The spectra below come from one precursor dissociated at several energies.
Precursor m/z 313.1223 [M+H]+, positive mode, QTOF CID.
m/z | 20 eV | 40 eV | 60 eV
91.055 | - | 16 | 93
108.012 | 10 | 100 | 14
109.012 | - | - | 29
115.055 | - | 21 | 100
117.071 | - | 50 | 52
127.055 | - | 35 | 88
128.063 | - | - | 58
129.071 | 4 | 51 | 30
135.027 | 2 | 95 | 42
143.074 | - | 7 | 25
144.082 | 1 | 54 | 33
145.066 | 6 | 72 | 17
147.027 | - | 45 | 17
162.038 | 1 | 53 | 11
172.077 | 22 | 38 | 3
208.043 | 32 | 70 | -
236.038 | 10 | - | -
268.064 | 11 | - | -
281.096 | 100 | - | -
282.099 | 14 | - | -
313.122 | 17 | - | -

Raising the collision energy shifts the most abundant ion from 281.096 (C13H17N2O3S+) to 115.055 (C9H7+).
formula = C14H20N2O4S
smiles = C1(c2ccccc2)CN(S(=O)(=O)N(C)C)CC1C(=O)OC
